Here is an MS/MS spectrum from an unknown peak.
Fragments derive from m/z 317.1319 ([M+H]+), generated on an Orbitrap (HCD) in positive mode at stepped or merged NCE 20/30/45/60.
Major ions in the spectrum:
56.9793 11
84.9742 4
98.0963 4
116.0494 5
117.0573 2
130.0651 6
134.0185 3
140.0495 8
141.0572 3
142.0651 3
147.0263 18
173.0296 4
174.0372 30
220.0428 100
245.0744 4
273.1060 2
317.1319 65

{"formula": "C17H20N2O2S", "smiles": "Cc1ccccc1-c1nc(C(=O)N2CCOCC(C)C2)cs1"}
